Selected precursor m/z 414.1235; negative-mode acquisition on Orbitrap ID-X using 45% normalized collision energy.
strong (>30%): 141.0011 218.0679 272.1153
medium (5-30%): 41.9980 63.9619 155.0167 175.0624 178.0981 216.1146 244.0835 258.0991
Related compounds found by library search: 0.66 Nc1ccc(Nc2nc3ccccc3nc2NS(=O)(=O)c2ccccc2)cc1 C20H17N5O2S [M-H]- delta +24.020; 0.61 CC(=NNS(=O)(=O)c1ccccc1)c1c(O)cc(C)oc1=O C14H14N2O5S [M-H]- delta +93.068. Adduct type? [M-H]-. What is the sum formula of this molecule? C19H21N5O4S. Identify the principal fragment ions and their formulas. 272.1153 C13H14N5O2-, 218.0679 C9H8N5O2-, 141.0011 C6H5O2S-. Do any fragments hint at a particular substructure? 41.9980 = cyanate. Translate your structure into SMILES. CCC(CS(=O)(=O)c1ccccc1)NC(=O)c1cnn(-c2ccc(=O)[nH]n2)c1C.
